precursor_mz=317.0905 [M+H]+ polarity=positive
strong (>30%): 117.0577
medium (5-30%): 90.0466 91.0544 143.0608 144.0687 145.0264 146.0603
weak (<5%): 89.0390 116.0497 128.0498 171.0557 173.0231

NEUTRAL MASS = 316.0823
FORMULA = C17H11F3N2O
FRAGMENTS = 173.0231 C8H4F3O+, 145.0264 C7H4F3+, 144.0687 C9H8N2+, 143.0608 C9H7N2+, 89.0390 C7H5+
GROUPS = amide, benzene ring, pyridine, trifluoromethyl
SMILES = O=C(Nc1cccc2cnccc12)c1cccc(C(F)(F)F)c1
INSTRUMENT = Bruker timsTOF Pro 2
COLLISION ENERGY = 60 eV
CCS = 176.6
